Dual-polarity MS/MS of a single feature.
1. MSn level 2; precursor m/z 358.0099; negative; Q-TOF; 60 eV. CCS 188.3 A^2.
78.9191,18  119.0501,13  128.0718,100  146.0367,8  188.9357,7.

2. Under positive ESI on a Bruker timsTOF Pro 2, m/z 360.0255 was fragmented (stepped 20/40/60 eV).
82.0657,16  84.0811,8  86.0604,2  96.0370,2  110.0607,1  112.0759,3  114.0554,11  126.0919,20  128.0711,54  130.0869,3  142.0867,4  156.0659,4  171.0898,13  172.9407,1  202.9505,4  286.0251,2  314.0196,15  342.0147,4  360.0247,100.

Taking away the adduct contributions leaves 359.0172 from 358.0099 as [M-H]-, 359.0182 from 360.0255 as [M+H]+.
formula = C14H15BrFNO4
fragments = from the [M-H]- precursor, 188.9357 C6H3BrFO-; 128.0718 C6H10NO2-; 78.9191 Br-
smiles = O=C(O)C1CCN(C(=O)COc2ccc(Br)cc2F)CC1
